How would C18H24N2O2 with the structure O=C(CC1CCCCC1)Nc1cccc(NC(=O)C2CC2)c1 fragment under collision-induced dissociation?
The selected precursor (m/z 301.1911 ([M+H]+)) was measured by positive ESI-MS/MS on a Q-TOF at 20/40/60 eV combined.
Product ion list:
92.0495 18
97.1014 6
109.0763 77
110.0603 6
177.1028 43
233.1653 6
283.1807 8
301.1920 100
CCS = 180.5
